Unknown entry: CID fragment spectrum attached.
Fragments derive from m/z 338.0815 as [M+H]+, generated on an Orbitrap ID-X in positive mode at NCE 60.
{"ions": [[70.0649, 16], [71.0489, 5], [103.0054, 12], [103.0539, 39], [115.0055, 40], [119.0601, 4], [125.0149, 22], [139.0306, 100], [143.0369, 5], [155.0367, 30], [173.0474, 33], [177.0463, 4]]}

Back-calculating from [M+H]+, 338.0815 - 1.0073 yields a neutral mass of 337.0742 Da.
Candidate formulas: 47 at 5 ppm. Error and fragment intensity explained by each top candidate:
C14H13ClFN5O2 +0.1 ppm, 100%
C13H13FN5O3P +0.7 ppm, 100%
C16H17Cl2N3O -1.9 ppm, 100%
C17H12ClN5O +3.5 ppm, 100%
C16H12N5O2P +4.0 ppm, 100%
Both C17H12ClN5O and C16H17Cl2N3O rationalize the MS/MS pattern to the same extent, and the correct formula is C16H17Cl2N3O (-1.9 ppm, RDBE 9).
Product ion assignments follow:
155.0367 C7H8ClN2+, loss of C9H10ClNO
139.0306 C8H8Cl+, loss of C8H10ClN3O
125.0149 C7H6Cl+, loss of C9H12ClN3O; chlorobenzyl
115.0055 C4H4ClN2+, loss of C12H14ClNO
103.0539 C8H7+, loss of C8H11Cl2N3O
103.0054 C3H4ClN2+, loss of C13H14ClNO
70.0649 C4H8N+, loss of C12H10Cl2N2O
Possible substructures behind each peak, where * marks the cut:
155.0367 *CC(C*)Cn1cc(Cl)cn1
139.0306 *CCc1cccc(Cl)c1
125.0149 *Cc1cccc(Cl)c1
115.0055 *Cn1cc(Cl)cn1
Note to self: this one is O=C(CCc1cccc(Cl)c1)N1CC(Cn2cc(Cl)cn2)C1, C16H17Cl2N3O.
